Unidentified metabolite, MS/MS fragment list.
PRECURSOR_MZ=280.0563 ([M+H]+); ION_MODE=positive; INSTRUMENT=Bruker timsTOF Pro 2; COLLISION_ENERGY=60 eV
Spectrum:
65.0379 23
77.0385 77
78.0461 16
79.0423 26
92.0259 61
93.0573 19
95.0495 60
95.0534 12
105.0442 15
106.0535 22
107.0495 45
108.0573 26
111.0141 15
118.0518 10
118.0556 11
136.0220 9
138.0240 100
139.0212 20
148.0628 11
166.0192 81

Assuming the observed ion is [M+H]+, M is 280.0563 - 1.0073 = 279.0490 Da.
Accurate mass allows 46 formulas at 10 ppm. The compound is C12H13N3OS2 (-3.5 ppm, 8 rings plus double bonds).
Fragment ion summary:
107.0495 C7H7O+, loss of C5H7N3S2
95.0495 C6H7O+, loss of C6H7N3S2
93.0573 C6H7N+, loss of C6H7N2OS2
79.0423 C5H5N+, loss of C7H9N2OS2
78.0461 C6H6+, loss of C6H8N3OS2
77.0385 C6H5+, loss of C6H9N3OS2; phenyl
65.0379 C5H5+, loss of C7H9N3OS2
Answer: C12H13N3OS2, C=CCSc1nnc(Nc2cccc(OC)c2)s1
